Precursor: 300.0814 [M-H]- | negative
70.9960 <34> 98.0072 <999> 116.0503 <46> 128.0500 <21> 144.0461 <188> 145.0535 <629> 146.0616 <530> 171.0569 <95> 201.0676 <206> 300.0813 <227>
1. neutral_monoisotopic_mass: 301.0885
2. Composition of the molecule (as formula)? C15H15N3O2S
3. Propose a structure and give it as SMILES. Cc1csc(CNC(=O)c2ccc3c(c2)CCC(=O)N3)n1
4. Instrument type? Bruker timsTOF Pro 2
5. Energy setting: 40 eV
6. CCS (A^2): 178.0
